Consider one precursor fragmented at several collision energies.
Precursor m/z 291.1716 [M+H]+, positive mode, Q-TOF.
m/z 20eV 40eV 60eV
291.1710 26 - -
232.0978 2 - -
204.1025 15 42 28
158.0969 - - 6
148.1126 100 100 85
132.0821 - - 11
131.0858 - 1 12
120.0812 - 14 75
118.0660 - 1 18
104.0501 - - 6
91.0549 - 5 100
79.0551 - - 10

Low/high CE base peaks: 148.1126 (C10H14N+) / 91.0549 (C7H7+).
Q: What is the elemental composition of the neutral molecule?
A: C16H22N2O3
Q: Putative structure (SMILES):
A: C1CN(C(=O)C(c2ccccc2)N(C)CC)CC1C(=O)O
Q: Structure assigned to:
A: 1-{2-[ethyl(methyl)amino]-2-phenylacetyl}pyrrolidine-3-carboxylic acid
